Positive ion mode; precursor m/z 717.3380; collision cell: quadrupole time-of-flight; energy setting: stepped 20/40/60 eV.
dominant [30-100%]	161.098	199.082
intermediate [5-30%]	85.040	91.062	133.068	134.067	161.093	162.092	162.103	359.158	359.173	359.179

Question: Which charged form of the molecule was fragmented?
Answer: [2M+H]+
Question: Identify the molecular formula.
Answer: C18H22N4O4
Question: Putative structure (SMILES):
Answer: COc1cccc(C2(NC(=O)c3cn(C4COCC4O)nn3)CCC2)c1
